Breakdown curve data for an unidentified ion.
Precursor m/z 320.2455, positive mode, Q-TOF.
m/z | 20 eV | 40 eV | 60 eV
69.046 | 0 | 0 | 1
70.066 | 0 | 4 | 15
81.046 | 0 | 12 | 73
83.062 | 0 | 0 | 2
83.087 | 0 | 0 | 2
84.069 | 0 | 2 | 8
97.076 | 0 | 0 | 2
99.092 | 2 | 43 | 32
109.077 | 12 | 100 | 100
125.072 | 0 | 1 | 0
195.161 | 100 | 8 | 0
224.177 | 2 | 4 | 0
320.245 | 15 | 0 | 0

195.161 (C10H19N4+) is most intense at low collision energy but is overtaken by 109.077 (C6H9N2+) at high collision energy.
Q: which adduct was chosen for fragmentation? [M+H]+. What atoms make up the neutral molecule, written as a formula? C17H29N5O. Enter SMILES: CCn1ccnc1CN1CCN(C(=O)NC2CCCCC2)CC1.
